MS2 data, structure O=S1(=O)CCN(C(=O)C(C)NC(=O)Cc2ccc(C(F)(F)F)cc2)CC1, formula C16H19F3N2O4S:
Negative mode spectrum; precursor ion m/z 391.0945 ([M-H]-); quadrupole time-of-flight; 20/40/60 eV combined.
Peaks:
m/z          intensità    assegnazione
======================================
273.0861     100          C12H12F3N2O2-
113.0360     74           C4H5N2O2-
299.1014     63           C14H14F3N2O2-
159.0433     56           C8H6F3-
391.0952     43           C16H18F3N2O4S-
113.0723     30           C5H9N2O-
139.0510     27           C6H7N2O2-
90.9858      20           C2H3O2S-
